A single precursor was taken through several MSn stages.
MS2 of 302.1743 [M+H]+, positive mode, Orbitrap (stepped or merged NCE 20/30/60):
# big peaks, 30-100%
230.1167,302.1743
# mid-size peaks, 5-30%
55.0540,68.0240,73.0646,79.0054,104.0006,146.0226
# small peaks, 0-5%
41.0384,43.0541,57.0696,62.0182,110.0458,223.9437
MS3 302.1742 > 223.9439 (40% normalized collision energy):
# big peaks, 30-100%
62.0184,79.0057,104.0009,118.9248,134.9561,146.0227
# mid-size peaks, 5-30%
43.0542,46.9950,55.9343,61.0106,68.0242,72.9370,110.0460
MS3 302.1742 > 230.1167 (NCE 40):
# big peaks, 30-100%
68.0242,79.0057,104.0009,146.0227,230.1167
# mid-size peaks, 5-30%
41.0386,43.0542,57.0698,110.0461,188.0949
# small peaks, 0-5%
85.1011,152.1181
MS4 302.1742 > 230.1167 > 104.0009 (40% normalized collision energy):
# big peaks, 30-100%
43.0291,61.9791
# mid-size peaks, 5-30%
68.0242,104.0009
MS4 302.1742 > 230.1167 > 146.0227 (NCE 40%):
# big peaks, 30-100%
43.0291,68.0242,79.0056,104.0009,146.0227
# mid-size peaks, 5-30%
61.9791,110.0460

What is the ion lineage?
C13H25ClN5O+ -(C4H8O)-> C9H17ClN5+ -(C6H12)-> C3H5ClN5+
FORMULA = C13H24ClN5O
CLASS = Triazines / Aminotriazines
SMILES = CCCCCCNc1nc(Cl)nc(NC(C)(C)CO)n1
